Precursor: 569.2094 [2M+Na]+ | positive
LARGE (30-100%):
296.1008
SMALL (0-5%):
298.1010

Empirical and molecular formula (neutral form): C14H15N3O3
Assign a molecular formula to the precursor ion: C28H30N6NaO6+
Fragment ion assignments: 296.1008 C14H15N3NaO3+
Which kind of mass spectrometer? Bruker timsTOF Pro 2
Collision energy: 20 eV
CCS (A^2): 238.9
